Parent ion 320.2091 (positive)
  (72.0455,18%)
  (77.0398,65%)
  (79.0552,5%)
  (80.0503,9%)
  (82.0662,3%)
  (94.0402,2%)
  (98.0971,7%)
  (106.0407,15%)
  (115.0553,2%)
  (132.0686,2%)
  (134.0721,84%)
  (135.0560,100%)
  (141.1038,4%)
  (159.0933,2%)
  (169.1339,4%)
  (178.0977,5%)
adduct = [M+H]+
formula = C16H25N5O2
fragments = 135.0560 C7H7N2O+, 134.0721 C7H8N3+, 72.0455 C3H6NO+
groups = amide; urea; piperazine; pyrazole
smiles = CN(C)C(=O)N1CCN(C(=O)c2cc(C3CC3)[nH]n2)C(C)(C)C1
instrument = Bruker timsTOF Pro 2
collision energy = 60 eV
